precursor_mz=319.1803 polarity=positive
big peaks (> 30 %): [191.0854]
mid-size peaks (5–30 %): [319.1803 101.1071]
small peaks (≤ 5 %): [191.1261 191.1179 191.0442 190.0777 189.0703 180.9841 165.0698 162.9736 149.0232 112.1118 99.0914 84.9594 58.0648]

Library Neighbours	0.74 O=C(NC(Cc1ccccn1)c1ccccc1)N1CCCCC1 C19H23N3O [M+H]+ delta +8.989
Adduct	[M+H]+
Formula	C21H22N2O
Smiles	C1CN(C)CCN1C(=O)C1c2ccccc2C=Cc2ccccc21
Name	1-(5H-dibenzo[a,d]cyclohepten-5-ylcarbonyl)-4-methylpiperazine
Instrument	Orbitrap ID-X
Collision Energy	stepped or merged NCE 20/30/60
